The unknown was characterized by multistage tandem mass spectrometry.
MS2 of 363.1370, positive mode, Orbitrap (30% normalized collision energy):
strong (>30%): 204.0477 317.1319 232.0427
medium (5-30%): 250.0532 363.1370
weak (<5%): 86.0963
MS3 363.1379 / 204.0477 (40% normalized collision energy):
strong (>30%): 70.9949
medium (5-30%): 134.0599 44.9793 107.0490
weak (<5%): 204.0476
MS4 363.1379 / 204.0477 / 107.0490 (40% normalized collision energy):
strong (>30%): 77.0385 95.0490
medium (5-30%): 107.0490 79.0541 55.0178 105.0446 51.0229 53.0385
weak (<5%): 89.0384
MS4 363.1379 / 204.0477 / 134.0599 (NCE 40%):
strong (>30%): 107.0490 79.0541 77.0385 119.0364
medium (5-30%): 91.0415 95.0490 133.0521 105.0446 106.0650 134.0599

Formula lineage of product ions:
C18H23N2O4S+, minus C7H13NO3 gives C11H10NOS+, minus C4H3NS gives C7H7O+
C18H23N2O4S+, minus C7H13NO3 gives C11H10NOS+, minus C3H2S gives C8H8NO+
Fragmented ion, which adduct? [M+H]+. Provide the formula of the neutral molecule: C18H22N2O4S. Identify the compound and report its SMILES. COc1ccccc1-c1nc(CC(=O)NC(CC(C)C)C(=O)O)cs1.
